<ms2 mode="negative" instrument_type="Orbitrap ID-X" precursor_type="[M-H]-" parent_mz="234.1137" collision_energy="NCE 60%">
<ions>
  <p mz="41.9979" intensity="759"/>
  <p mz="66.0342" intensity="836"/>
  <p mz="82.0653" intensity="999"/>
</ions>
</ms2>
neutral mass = 235.1208
precursor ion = C13H16NO3-
fragments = 41.9979 CNO-
diagnostic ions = 41.9979 = cyanate
formula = C13H17NO3
rdbe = 6
smiles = CC(C)CC(NC(=O)c1ccccc1)C(=O)O
name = Benzoyl-dl-leucine
